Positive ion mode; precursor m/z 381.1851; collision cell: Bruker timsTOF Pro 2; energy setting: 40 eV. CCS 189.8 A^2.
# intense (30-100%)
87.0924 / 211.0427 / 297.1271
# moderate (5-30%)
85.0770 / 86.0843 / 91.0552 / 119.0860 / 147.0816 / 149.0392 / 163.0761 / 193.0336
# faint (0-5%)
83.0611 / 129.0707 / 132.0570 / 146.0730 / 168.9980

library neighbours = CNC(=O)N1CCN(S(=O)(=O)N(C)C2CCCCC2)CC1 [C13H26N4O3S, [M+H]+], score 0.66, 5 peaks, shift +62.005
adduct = [M+H]+
formula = C19H28N2O4S
precursor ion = C19H29N2O4S+
fragments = 297.1271 C14H21N2O3S+, 211.0427 C10H11O3S+, 193.0336 C10H9O2S+, 147.0816 C10H11O+, 119.0860 C9H11+, 91.0552 C7H7+, 87.0924 C4H11N2+, 85.0770 C4H9N2+
smiles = CC1(C)Cc2cccc(S(=O)(=O)N3CCN(C(=O)C(C)(C)C)CC3)c2O1
